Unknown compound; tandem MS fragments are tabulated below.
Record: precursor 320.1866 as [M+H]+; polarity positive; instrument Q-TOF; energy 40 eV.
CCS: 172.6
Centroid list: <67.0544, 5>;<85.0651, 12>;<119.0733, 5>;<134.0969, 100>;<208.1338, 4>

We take [M+H]+, so the intact neutral weighs 320.1866 - 1.0073 = 319.1793 Da.
How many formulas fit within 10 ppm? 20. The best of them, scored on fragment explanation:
C11H25N7O2S +0.9 ppm, 100%
C18H25NO4 +3.0 ppm, 100%
C16H22FN5O -4.7 ppm, 100%
Fragment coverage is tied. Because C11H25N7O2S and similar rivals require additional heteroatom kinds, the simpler C18H25NO4 is chosen (+3.0 ppm; RDBE 7).
Interpretation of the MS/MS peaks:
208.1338 C12H18NO2+, loss of C6H8O2
134.0969 C9H12N+, loss of C9H14O4
85.0651 C5H9O+, loss of C13H17NO3
67.0544 C5H7+, loss of C13H19NO4
Fragment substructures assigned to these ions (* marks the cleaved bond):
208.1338 *N(C)C(Cc1ccccc1)C(=O)OCC
134.0969 *C(Cc1ccccc1)N(*)C
85.0651 *C1CCOCC1
Solution: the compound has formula C18H25NO4 and SMILES c1(CC(C(=O)OCC)N(C)C(=O)C2CCOCC2)ccccc1.
